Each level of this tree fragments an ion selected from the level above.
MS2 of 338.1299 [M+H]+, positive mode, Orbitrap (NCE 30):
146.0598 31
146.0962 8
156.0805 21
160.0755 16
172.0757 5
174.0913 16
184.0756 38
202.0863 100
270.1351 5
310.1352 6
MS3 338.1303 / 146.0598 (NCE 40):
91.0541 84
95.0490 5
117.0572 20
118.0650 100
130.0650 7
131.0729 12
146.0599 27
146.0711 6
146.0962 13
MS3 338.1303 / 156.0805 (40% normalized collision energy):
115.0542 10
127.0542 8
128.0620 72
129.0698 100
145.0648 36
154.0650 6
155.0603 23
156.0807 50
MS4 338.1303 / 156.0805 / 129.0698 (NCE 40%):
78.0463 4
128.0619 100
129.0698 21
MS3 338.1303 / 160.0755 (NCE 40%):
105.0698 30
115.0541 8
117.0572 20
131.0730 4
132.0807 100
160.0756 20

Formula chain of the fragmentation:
C19H17FN3O2+, minus C10H9FN2O gives C9H8NO+
C19H17FN3O2+, minus C8H7FN2O2 gives C11H10N+, minus CHN gives C10H9+
C19H17FN3O2+, minus C9H7FN2O gives C10H10NO+
formula	C19H16FN3O2
smiles	O=C1Cc2cc(CCCc3nc(-c4ccc(F)cc4)no3)ccc2N1
